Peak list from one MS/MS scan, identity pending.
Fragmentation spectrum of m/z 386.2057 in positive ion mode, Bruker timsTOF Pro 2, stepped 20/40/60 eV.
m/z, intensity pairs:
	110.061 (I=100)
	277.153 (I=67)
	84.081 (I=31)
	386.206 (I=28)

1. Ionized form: [M+H]+
2. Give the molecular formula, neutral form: C19H26F3N3O2
3. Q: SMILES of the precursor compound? Cc1cnccc1OC1CCN(C(=O)NC2CCCC(C(F)(F)F)C2)CC1
4. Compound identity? 4-[(3-methylpyridin-4-yl)oxy]-N-[3-(trifluoromethyl)cyclohexyl]piperidine-1-carboxamide
